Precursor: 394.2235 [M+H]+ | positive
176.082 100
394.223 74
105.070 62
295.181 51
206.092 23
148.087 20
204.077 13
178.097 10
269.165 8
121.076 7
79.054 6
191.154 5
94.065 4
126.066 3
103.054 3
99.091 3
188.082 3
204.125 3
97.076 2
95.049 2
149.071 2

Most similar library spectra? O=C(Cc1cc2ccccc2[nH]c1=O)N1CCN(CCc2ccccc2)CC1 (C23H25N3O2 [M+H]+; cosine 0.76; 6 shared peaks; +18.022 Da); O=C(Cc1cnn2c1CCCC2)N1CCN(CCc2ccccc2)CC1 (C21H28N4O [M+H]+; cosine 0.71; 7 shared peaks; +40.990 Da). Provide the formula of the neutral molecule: C22H27N5O2. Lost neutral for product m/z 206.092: C12H16N2. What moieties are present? amide; tertiary amine; benzene ring; piperazine; pyrazole; pyrimidine. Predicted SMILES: Cc1nc2cc(=O)[nH]n2c(C)c1CC(=O)N1CCN(CCc2ccccc2)CC1. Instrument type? Orbitrap ID-X. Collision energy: stepped or merged NCE 15/20/60.
